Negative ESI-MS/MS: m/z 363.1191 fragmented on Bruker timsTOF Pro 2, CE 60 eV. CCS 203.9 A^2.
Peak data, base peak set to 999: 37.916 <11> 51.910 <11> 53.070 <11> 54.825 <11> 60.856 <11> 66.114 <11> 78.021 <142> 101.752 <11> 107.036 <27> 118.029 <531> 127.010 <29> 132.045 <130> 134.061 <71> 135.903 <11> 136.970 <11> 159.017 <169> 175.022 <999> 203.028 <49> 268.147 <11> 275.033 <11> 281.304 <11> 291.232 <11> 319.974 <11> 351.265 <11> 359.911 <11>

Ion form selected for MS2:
[M-H]-
Neutral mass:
364.1259
Precursor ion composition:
C16H14F3N6O-
What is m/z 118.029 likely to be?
C7H4NO-
Molecular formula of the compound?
C16H15F3N6O
Predicted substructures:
phenol, aniline nitrogen, benzene ring, piperazine, trifluoromethyl
SMILES:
FC(F)(F)c1nnc2ccc(N3CCN(c4ccccc4O)CC3)nn12
